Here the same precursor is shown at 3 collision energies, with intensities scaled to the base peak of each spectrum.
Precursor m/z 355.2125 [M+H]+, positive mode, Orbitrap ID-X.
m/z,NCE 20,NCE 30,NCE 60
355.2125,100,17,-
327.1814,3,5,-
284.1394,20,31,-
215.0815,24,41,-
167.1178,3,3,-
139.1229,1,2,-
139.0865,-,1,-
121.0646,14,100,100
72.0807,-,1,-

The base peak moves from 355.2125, C20H27N4O2+, at the lowest energy to 121.0646, C8H9O+, at the highest.
{"fragments": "284.1394 C16H18N3O2+; 215.0815 C12H11N2O2+; 121.0646 C8H9O+", "formula": "C20H26N4O2", "smiles": "COc1ccc(Cn2cc(C(=O)N3CCC(N4CCCC4)C3)cn2)cc1"}
